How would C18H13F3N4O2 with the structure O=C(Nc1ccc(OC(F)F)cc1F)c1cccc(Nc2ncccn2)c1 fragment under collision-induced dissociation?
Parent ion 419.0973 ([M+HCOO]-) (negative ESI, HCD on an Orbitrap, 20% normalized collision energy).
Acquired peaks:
{"mass": [303.0883, 353.0857, 373.0922], "y": [57, 95, 100]}
